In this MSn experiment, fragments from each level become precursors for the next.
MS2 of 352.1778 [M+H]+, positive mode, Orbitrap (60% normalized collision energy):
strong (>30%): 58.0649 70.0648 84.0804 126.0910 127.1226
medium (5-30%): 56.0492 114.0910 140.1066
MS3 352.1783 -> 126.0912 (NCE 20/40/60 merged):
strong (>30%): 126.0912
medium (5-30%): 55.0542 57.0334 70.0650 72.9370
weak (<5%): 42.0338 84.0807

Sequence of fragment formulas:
C18H27ClN3O2+ -(C11H15ClN2O)-> C7H12NO+
formula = C18H26ClN3O2
smiles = N1(C(C)C(=O)Nc2cccc(Cl)c2C)CCCN(C(=O)CC)CC1
